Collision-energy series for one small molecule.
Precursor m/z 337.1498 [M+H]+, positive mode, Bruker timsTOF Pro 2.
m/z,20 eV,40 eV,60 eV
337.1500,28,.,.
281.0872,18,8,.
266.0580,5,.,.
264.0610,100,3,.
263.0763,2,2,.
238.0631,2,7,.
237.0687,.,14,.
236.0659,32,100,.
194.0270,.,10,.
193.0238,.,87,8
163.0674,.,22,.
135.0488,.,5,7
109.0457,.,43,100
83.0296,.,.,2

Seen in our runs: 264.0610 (C12H11FN3OS+) tops the low-energy scan, 109.0457 (C7H6F+) tops the high-energy scan.
{"fragments": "281.0872 C12H14FN4OS+; 264.0610 C12H11FN3OS+; 236.0659 C11H11FN3S+; 193.0238 C9H6FN2S+; 109.0457 C7H6F+", "formula": "C16H21FN4OS", "smiles": "CN(CC(=O)NC(C)(C)C)c1nnc(Cc2ccccc2F)s1", "name": "N-tert-butyl-2-({5-[(2-fluorophenyl)methyl]-1,3,4-thiadiazol-2-yl}(methyl)amino)acetamide"}
